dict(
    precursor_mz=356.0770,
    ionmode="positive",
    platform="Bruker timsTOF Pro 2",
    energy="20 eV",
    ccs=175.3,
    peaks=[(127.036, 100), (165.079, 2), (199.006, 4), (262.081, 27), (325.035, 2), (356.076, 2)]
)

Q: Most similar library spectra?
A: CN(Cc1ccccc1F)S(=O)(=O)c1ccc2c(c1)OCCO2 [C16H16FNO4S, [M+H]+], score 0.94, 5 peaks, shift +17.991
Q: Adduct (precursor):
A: [M+H]+
Q: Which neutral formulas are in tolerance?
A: C10H14F5NO7 (+1.9 ppm), C16H15F2NO4S (+2.1 ppm), C16H16ClF2N3S (-6.8 ppm); 112 CHNOPSFCl formulas within 10 ppm
Q: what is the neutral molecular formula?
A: C16H15F2NO4S
Q: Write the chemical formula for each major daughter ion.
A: 199.006 C8H7O4S+, 127.036 C7H5F2+
Q: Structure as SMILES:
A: CN(Cc1ccc(F)c(F)c1)S(=O)(=O)c1ccc2c(c1)OCCO2
